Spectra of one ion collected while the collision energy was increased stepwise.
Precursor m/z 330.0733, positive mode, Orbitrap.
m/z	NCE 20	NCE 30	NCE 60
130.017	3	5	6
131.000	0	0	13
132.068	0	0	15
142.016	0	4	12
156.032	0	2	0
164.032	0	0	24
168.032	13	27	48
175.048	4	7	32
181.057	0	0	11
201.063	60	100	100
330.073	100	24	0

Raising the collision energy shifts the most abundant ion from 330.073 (C13H12ClF3N5+) to 201.063 (C9H8F3N2+).
ADDUCT	[M+H]+
FRAGMENTS	201.063 C9H8F3N2+, 181.057 C9H7F2N2+, 175.048 C7H6F3N2+, 168.032 C7H7ClN3+, 142.016 C5H5ClN3+
FORMULA	C13H11ClF3N5
SMILES	FC(F)(F)c1ccnc(N2CC(Nc3ncc(Cl)cn3)C2)c1
